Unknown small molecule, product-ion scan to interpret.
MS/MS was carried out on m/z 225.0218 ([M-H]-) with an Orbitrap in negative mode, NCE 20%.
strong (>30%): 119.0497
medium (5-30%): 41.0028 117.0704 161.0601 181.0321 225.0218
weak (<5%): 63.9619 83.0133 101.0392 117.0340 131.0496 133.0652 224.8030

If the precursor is [M-H]-, then M = 225.0218 + 1.0073 = 226.0291 Da.
Tolerance 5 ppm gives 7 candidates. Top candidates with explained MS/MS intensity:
C11H3FN4O -0.1 ppm, 7%
C5H11ClN4O2S -0.2 ppm, 8%
C7H8F2O6 +0.8 ppm, 7%
C11H11FS2 +2.0 ppm, 11%
C10H10O4S -4.0 ppm, 100%
Second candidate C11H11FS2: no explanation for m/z 119.0497. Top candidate C10H10O4S: C8H7O-.
Looks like C10H10O4S is the answer: fragments fit, -4.0 ppm, RDBE 6.
Key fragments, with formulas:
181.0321 C9H9O2S-, loss of carbon dioxide (CO2)
161.0601 C10H9O2-, loss of sulfur dioxide (O2S)
119.0497 C8H7O-, loss of C2H2O3S
117.0704 C9H9-, loss of CO4S
101.0392 C8H5-, loss of C2H4O4S
41.0028 C2HO-, loss of C8H8O3S
Substructures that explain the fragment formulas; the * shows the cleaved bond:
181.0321 *CC1CS(=O)(=O)c2ccccc21
161.0601 *CC(CC(=O)O)c1ccccc1*
Record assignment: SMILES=O=C(O)CC1CS(=O)(=O)c2ccccc21; formula=C10H10O4S
